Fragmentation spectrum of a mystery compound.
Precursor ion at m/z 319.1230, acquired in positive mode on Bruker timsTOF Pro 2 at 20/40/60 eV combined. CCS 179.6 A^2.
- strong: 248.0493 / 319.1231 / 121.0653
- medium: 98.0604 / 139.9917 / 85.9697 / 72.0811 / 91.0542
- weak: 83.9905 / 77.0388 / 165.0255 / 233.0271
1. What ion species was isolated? [M+H]+
2. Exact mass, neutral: 318.1150
3. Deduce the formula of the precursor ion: C15H19N4O2S+
4. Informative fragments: 91.0542 = benzyl/tropylium; 77.0388 = phenyl
5. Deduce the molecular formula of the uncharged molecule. C15H18N4O2S
6. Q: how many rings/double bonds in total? 9
7. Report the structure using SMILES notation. COc1cccc(Cc2nnc(NC(=O)N3CCCC3)s2)c1
